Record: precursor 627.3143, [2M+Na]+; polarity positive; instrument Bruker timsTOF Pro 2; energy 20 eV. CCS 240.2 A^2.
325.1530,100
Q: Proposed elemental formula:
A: C17H22N2O3
Q: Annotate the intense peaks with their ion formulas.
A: 325.1530 C17H22N2NaO3+
Q: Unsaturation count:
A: 8
